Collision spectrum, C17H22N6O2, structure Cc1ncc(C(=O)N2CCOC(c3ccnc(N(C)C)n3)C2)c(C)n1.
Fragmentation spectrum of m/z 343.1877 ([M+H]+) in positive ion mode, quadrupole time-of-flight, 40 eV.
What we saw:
[209.1408 <28> C10H17N4O+, 178.0985 <205> C9H12N3O+, 166.0982 <99> C8H12N3O+, 138.1035 <34> C7H12N3+, 135.0562 <1000> C7H7N2O+, 134.0722 <43> C7H8N3+, 107.0613 <173> C6H7N2+, 94.0298 <23> C5H4NO+, 80.0511 <38>]
Ion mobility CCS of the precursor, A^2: 179.5
